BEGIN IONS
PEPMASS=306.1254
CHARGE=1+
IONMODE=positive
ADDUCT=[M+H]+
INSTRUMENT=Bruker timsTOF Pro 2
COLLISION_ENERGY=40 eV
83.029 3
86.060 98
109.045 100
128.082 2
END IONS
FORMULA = C15H16FN3O3
SMILES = Cc1nc(C2COCCN2C(=O)Cc2ccccc2F)no1
